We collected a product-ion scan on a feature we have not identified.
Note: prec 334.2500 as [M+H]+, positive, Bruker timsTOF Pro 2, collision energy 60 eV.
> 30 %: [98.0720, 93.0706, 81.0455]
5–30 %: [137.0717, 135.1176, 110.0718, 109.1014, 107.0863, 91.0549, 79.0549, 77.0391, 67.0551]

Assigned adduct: [M+H]+. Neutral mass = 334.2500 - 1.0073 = 333.2427 Da.
10 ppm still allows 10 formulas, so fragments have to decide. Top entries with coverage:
C12H31N9S +1.2 ppm, 86%
C19H31N3O2 +3.3 ppm, 100%
C14H29F2N7 -7.6 ppm, 86%
Most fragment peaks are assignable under C19H31N3O2, so it is kept (+3.3 ppm, RDBE 6).
Which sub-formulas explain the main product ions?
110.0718 C5H8N3+, loss of C14H24O2
107.0863 C8H11+, loss of C11H21N3O2
98.0720 C4H8N3+, loss of C15H24O2
93.0706 C7H9+, loss of C12H23N3O2
91.0549 C7H7+, loss of C12H25N3O2
81.0455 C4H5N2+, loss of C15H27NO2
79.0549 C6H7+, loss of C13H25N3O2
77.0391 C6H5+, loss of C13H27N3O2
67.0551 C5H7+, loss of C14H25N3O2
Everything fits Cc1nn(C2CCOCC2)cc1NC(=O)CCCC1CCCCC1, a C19H31N3O2 molecule.
